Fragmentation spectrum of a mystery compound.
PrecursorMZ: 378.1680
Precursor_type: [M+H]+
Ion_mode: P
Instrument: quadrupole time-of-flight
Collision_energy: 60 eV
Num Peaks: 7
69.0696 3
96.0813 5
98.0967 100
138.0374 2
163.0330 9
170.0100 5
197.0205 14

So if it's [M+H]+, the molecule itself is 378.1680 - 1.0073 = 377.1607 Da.
Of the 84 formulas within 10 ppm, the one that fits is C19H27N3OS2 (+3.1 ppm, RDBE 8).
Fragment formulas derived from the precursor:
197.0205 C8H9N2S2+, loss of C11H19NO
163.0330 C8H7N2S+, loss of C11H21NOS
98.0967 C6H12N+, loss of C13H16N2OS2
96.0813 C6H10N+, loss of C13H18N2OS2
Explained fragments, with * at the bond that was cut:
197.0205 *Sc1ncnc2sc(C)c(C)c12
163.0330 *c1ncnc2sc(C)c(C)c12
98.0967 *CC1CCN(*)CC1
96.0813 *CC1CCN(*)CC1
Formula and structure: C19H27N3OS2; Cc1sc2ncnc(SCC3CCN(C(=O)C(C)(C)C)CC3)c2c1C
